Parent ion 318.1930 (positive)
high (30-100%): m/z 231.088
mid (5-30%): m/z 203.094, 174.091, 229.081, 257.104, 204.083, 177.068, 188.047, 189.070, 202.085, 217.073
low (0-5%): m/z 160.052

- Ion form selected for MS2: [M+H]+
- How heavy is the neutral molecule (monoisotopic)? 317.1852
- Which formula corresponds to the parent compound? C16H23N5O2
- Write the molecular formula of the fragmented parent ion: C16H24N5O2+
- The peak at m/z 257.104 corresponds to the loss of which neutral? C3H11N
- Functional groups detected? methoxy; tertiary amine; benzene ring; piperazine; pyrimidine
- Elucidated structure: CCN1CCN(c2nc(N)c3cc(OC)c(OC)cc3n2)CC1
- Instrument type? Bruker timsTOF Pro 2
- Collision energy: 60 eV
- CCS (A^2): 181.2
